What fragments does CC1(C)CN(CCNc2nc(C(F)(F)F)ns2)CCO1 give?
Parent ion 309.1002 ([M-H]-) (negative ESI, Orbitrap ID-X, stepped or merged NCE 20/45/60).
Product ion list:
abundant [above 30% of base peak]:
309.100	182.130
less abundant [5-30%]:
41.014	180.993	179.985	167.985
low abundance [below 5%]:
57.975	124.088
